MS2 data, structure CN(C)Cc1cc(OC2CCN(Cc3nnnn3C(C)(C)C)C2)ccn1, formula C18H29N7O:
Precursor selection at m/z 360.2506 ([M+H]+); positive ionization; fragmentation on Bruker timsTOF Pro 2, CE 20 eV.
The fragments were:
124.087 5 C6H10N3+
152.094 100 C6H10N5+
208.156 23 C10H18N5+
234.161 4 C13H20N3O+
304.189 3 C14H22N7O+
360.252 45 C18H30N7O+
